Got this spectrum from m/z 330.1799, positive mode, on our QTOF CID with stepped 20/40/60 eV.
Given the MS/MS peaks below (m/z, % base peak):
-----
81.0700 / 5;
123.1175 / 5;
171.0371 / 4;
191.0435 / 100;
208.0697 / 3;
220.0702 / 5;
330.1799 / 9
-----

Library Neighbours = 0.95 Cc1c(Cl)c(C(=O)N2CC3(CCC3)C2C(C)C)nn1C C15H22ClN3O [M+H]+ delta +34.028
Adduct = [M+H]+
Formula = C16H22F3N3O
Groups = amide; pyrazole; trifluoromethyl
Smiles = Cc1nn(CC(F)(F)F)cc1C(=O)N1CC2(CCC2)C1C(C)C
Name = 2-[3-methyl-1-(2,2,2-trifluoroethyl)-1H-pyrazole-4-carbonyl]-1-(propan-2-yl)-2-azaspiro[3.3]heptane
